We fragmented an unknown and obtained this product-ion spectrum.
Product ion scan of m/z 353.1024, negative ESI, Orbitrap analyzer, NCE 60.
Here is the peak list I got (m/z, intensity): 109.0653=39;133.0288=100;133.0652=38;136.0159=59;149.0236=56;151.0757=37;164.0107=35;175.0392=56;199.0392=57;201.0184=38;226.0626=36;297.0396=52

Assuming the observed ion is [M-H]-, M is 353.1024 + 1.0073 = 354.1097 Da.
50 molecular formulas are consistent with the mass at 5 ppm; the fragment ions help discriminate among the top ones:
C15H19ClN4O4 +0.5 ppm, 91%
C10H16F2N6O6 -0.7 ppm, 91%
C18H20F2O3S -1.3 ppm, 100%
C20H18O6 -1.9 ppm, 100%
C13H18N6O4S -3.8 ppm, 100%
Tie-break: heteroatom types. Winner C20H18O6 (-1.9 ppm, RDBE 12); runner-up C18H20F2O3S needs more element kinds.
Key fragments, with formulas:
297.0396 C16H9O6-, loss of butene (C4H8)
226.0626 C14H10O3-, loss of C6H7O3
199.0392 C12H7O3-, loss of C8H10O3
175.0392 C10H7O3-, loss of C10H10O3
149.0236 C8H5O3-, loss of C12H12O3
133.0288 C8H5O2-, loss of C12H12O4
Portions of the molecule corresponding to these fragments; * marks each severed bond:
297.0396 *Cc1c(O)cc(O)c2c(=O)c(-c3ccc(O)cc3O)coc12
Confirmed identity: 2,3-Dehydrokievitone, C20H18O6, CC(C)=CCc1c(O)cc(O)c2c(=O)c(-c3ccc(O)cc3O)coc12
Natural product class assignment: Shikimates and Phenylpropanoids / Isoflavonoids
